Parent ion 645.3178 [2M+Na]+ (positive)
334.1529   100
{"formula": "C18H21N3O2", "precursor_ion": "C36H42N6NaO4+", "fragments": "334.1529 C18H21N3NaO2+", "instrument": "Bruker timsTOF Pro 2", "collision_energy": "20 eV", "ccs": "248.7"}
